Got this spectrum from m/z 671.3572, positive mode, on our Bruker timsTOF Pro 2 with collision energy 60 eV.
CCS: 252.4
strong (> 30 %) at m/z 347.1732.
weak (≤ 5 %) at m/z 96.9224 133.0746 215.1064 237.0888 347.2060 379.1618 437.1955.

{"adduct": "[2M+Na]+", "formula": "C20H24N2O2", "fragments": "347.1732 C20H24N2NaO2+; 133.0746 C6H10N2Na+", "groups": "amide; benzene ring", "smiles": "Cc1cc2c(cc1C)C1(CCO2)CC1C(=O)NCCc1ccc[nH]1"}
